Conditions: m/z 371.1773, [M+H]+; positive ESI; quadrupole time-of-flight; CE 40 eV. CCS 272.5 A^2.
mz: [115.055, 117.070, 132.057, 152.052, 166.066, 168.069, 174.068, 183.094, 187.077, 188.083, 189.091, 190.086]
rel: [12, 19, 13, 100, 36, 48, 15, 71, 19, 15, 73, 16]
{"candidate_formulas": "C21H23FN2O3 (+2.0 ppm), C15H25F3N2O5 (-4.1 ppm), C29H22 (-5.7 ppm), C9H20F6N8O (+9.7 ppm); 75 CHNOPSFCl formulas within 10 ppm", "formula": "C21H23FN2O3", "groups": "amide; aniline nitrogen; benzene ring; aryl fluoride", "name": "N-[cyclopropyl(2,3-dihydro-1,4-benzodioxin-6-yl)methyl]-4-(dimethylamino)-2-fluorobenzamide", "smiles": "CN(C)c1ccc(C(=O)NC(c2ccc3c(c2)OCCO3)C2CC2)c(F)c1"}
